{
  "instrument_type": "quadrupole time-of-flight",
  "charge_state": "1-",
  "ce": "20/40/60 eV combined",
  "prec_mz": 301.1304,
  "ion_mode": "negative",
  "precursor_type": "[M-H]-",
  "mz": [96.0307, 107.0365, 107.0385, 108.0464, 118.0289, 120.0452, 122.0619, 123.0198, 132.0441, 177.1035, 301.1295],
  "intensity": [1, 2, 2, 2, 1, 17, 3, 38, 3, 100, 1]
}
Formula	C15H18N4O3
Smiles	Cc1cc(NC(=O)N2CCN(c3cccc(O)c3)CC2)no1
